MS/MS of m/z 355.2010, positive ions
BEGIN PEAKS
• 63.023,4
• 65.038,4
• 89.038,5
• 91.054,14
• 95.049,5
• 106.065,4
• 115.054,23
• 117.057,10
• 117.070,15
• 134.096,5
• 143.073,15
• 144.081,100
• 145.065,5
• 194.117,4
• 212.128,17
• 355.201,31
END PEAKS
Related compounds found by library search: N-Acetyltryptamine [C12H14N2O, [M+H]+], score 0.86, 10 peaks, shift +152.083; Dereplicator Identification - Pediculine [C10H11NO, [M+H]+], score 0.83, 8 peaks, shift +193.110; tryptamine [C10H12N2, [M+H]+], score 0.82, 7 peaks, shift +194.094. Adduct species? [M+H]+. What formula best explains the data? C21H26N2O3. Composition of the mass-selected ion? C21H27N2O3+. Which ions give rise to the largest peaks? 212.128 C11H18NO3+, 144.081 C10H10N+, 143.073 C10H9N+, 117.070 C9H9+, 117.057 C8H7N+, 115.054 C9H7+, 91.054 C7H7+, 89.038 C7H5+. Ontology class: Alkaloids and derivatives / Yohimbine alkaloids. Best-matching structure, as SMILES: COC(=O)C1C(O)CCC2CN3CCc4c([nH]c5ccccc45)C3CC21. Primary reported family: Apocynaceae. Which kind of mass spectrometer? Orbitrap ID-X, MSn scans merged into one pseudo-MS2. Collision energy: stepped or merged NCE 20/40/45/60.
